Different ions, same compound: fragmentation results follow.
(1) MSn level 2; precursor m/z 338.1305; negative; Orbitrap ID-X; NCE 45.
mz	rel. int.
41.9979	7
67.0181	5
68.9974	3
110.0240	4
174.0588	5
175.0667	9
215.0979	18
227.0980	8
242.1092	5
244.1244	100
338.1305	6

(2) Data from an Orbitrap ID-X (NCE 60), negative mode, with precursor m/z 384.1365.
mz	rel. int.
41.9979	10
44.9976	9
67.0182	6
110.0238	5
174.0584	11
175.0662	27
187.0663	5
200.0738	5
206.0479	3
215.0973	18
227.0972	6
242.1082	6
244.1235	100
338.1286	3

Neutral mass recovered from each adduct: 339.1378 from 338.1305 as [M-H]-; 339.1383 from 384.1365 as [M+HCOO]-.
Formula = C19H18FN3O2
Fragments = from the [M-H]- precursor, 244.1244 C14H15FN3-, 227.0980 C14H12FN2-, 215.0979 C13H12FN2-, 175.0667 C10H8FN2-, 41.9979 CNO-
Smiles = O=C(c1ccoc1)N1CCCC(c2cc(-c3ccc(F)cc3)n[nH]2)C1
Name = 3-[3-(4-FLUOROPHENYL)-1H-PYRAZOL-5-YL]-1-(FURAN-3-CARBONYL)PIPERIDINE
